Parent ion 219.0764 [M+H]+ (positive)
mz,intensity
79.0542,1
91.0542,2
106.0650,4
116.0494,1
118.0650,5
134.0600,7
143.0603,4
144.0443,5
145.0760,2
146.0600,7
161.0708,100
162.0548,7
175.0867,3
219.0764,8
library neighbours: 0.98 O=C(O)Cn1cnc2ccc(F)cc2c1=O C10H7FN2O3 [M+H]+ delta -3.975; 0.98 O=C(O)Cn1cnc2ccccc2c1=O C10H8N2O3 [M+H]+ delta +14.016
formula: C11H10N2O3
smiles: C(=O)(O)Cn1cnc2c(C)cccc2c1=O
instrument: Orbitrap ID-X
collision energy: 45% (normalized)
